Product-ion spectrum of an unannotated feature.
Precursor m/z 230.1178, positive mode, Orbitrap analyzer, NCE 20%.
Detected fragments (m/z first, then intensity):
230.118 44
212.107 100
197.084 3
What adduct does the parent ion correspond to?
[M+H]+
Uncharged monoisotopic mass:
229.1103
Precursor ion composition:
C14H16NO2+
Peak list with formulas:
212.107 C14H14NO+, 197.084 C13H11NO+
Which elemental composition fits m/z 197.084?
C13H11NO+
What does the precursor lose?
H2O (water) to 212.107
Formula:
C14H15NO2
Calc. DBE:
8
List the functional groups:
carboxylic acid, benzene ring
Annotated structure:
Cc1ccc(-n2c(C)ccc2C)c(C(=O)O)c1
